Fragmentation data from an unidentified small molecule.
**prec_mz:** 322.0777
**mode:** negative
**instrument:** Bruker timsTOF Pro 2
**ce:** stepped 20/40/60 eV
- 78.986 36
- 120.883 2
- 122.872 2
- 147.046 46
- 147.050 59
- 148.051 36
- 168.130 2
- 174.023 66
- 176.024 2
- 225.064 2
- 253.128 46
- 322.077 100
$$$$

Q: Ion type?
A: [M-H]-
Q: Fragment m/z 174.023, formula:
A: C6H8NO3S-
Q: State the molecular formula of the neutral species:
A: C12H21NO5S2
Q: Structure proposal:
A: CS(=O)(=O)C1(C(=O)NC2CCCS(=O)(=O)C2)CCCC1
